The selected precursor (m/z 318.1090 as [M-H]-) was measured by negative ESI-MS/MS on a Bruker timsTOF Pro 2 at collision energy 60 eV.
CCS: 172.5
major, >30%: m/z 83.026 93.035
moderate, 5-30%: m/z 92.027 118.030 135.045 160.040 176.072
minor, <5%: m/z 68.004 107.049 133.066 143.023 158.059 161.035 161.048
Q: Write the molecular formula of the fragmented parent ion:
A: C15H16N3O5-
Q: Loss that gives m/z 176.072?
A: C5H6N2O3
Q: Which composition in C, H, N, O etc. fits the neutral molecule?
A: C15H17N3O5
Q: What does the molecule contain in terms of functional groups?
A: carboxylic acid; amide; benzene ring
Q: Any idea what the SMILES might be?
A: Cc1nc(C(C)(C)NC(=O)c2cccc(OCC(=O)O)c2)no1
Q: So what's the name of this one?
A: 2-(3-{[2-(5-methyl-1,2,4-oxadiazol-3-yl)propan-2-yl]carbamoyl}phenoxy)acetic acid
